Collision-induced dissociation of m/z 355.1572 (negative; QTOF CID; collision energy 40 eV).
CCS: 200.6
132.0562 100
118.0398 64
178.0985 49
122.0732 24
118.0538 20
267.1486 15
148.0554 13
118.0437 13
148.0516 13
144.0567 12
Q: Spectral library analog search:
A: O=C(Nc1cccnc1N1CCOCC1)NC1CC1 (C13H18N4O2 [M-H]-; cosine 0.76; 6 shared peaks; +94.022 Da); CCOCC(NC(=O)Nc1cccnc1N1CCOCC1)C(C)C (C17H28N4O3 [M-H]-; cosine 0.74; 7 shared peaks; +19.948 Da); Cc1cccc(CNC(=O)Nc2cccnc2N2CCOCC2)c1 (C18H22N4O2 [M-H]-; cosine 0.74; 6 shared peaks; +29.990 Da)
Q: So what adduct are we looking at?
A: [M-H]-
Q: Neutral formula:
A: C19H21FN4O2
Q: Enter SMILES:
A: O=C(Nc1cccnc1N1CCOCC1)NC1CC1c1cccc(F)c1
